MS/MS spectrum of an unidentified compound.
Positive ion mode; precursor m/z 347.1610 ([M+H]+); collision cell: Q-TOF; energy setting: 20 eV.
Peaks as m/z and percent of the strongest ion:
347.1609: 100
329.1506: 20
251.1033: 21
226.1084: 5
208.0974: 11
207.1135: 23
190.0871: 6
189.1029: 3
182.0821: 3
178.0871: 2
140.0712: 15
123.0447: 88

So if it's [M+H]+, the molecule itself is 347.1610 - 1.0073 = 346.1537 Da.
My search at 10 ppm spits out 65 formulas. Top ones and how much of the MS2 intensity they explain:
C11H22N8O3S +0.5 ppm, 100%
C18H22N2O5 +2.5 ppm, 100%
C16H24F2N2O2S +3.1 ppm, 100%
C13H23ClN6O3 +4.9 ppm, 95%
C12H23N6O4P +5.4 ppm, 100%
Tied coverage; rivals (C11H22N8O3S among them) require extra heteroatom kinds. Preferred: C18H22N2O5, +2.5 ppm, RDBE 9.
Main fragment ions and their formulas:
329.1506 C18H21N2O4+, loss of water (H2O)
251.1033 C12H15N2O4+, loss of C6H8O
208.0974 C11H14NO3+, loss of C7H9NO2
207.1135 C11H15N2O2+, loss of C7H8O3
190.0871 C11H12NO2+, loss of C7H11NO3
140.0712 C7H10NO2+, loss of C11H13NO3
123.0447 C7H7O2+, loss of C11H16N2O3
Confirmed: Cc1cc(C)c(C(=O)NC2COCC2NC(=O)c2oc(C)cc2C)o1 (C18H22N2O5).
